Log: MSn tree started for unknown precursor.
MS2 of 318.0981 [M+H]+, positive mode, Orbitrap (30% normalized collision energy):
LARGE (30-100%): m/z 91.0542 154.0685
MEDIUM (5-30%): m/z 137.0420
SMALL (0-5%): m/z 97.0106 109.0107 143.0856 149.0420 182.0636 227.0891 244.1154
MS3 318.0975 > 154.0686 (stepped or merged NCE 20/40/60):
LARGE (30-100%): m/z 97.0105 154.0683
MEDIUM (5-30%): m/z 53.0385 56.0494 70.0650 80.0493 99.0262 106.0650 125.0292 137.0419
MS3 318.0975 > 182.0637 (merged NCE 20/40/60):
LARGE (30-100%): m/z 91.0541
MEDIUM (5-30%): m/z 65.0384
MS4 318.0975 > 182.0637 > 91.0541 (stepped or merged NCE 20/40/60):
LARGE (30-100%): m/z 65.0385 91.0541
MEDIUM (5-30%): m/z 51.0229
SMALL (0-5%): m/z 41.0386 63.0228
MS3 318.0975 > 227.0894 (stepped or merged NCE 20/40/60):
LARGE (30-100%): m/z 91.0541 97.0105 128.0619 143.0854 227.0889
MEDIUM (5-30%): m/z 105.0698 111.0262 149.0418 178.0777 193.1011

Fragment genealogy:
C17H20NOS2+ -(C9H8OS)-> C8H12NS+
C17H20NOS2+ -(C8H8S)-> C9H12NOS+ -(C2H5NOS)-> C7H7+
FORMULA: C17H19NOS2
SMILES: C1(CNC(=O)CSCc2ccccc2)(c2ccsc2)CC1
